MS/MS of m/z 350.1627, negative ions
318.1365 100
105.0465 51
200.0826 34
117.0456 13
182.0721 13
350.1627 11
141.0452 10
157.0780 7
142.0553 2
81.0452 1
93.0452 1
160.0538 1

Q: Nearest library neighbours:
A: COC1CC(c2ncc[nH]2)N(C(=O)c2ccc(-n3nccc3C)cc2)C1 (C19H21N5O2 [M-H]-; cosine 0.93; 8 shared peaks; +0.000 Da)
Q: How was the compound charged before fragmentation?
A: [M-H]-
Q: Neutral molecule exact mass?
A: 351.1695
Q: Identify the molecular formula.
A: C19H21N5O2
Q: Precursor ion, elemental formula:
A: C19H20N5O2-
Q: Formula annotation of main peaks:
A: 318.1365 C18H16N5O-; 200.0826 C11H10N3O-; 182.0721 C11H8N3-; 157.0780 C10H9N2-; 141.0452 C9H5N2-; 117.0456 C7H5N2-; 105.0465 C6H5N2-
Q: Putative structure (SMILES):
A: COC1CC(c2ncc[nH]2)N(C(=O)c2ccc(-n3ccc(C)n3)cc2)C1
Q: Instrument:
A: Bruker timsTOF Pro 2
Q: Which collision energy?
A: 20/40/60 eV combined
Q: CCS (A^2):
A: 192.6
